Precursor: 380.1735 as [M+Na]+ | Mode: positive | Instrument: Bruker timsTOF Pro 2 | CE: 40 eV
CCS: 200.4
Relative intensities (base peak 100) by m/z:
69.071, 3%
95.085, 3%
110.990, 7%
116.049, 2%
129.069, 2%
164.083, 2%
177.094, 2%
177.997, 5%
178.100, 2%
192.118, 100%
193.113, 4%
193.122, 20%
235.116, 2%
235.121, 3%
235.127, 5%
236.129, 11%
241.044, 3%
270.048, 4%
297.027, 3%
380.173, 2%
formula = C20H24FN3O2
smiles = Cc1cc(F)ccc1N1CCCC(NC(=O)c2noc3c2CCCC3)C1
